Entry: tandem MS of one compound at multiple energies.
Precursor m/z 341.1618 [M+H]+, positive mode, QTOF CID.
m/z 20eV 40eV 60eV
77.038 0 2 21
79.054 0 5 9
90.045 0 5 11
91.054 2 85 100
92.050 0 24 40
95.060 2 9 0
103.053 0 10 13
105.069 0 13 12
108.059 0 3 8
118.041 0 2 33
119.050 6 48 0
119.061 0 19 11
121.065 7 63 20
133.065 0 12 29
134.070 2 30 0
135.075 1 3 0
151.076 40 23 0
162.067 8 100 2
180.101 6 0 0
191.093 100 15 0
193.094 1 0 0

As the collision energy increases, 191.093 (C9H11N4O+) gives way to 91.054 (C7H7+) as the dominant ion.
Q: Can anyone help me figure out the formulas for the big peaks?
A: 191.093 C9H11N4O+; 162.067 C8H8N3O+; 151.076 C9H11O2+; 133.065 C9H9O+; 121.065 C8H9O+; 119.050 C8H7O+; 118.041 C6H4N3+; 105.069 C8H9+
Q: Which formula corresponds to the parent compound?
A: C18H20N4O3
Q: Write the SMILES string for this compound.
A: COc1ccccc1C(CO)NCc1nc(-c2cc(C)ccn2)no1
